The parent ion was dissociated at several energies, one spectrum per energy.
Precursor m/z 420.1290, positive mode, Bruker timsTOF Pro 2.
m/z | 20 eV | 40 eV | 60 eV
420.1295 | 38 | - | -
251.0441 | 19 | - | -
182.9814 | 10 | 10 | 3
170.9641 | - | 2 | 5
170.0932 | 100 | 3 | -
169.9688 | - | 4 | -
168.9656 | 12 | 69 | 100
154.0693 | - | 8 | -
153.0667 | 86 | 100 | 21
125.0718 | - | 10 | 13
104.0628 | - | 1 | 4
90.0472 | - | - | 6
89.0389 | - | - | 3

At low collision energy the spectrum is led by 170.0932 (C7H12N3O2+); at high energy, 168.9656 (C7H6Br+) takes over.
ADDUCT: [M+H]+
FORMULA: C20H26BrN3O2
SMILES: C(c1ccc(Br)cc1)C1(NC(=O)CCCc2nc(C)no2)CCCCC1
